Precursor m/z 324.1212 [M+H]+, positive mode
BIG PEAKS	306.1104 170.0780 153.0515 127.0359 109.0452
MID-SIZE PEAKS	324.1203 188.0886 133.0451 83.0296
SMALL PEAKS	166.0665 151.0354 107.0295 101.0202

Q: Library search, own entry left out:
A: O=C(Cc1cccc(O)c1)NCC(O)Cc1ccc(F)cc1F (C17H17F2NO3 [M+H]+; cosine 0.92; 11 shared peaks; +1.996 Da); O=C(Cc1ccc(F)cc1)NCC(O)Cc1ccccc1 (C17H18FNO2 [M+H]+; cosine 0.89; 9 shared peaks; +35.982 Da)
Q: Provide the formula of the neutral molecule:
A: C17H16F3NO2
Q: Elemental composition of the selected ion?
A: C17H17F3NO2+
Q: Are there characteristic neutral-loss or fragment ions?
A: 109.0452 = fluorobenzyl
Q: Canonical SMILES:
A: O=C(Cc1ccccc1F)NCC(O)Cc1ccc(F)cc1F
Q: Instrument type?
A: Bruker timsTOF Pro 2
Q: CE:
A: 20/40/60 eV combined
Q: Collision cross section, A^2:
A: 170.3
